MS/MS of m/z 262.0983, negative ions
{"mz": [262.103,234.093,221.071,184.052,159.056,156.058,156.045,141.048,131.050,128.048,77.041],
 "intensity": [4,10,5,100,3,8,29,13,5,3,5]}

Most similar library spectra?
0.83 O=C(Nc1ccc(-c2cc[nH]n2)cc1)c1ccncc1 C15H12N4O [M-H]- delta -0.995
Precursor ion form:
[M-H]-
Write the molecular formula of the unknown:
C16H13N3O
Annotated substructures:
amide, benzene ring, pyrazole
Structure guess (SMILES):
O=C(Nc1ccc(-c2cc[nH]n2)cc1)c1ccccc1
Instrument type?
Bruker timsTOF Pro 2
Collision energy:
40 eV
Collision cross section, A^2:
164.2
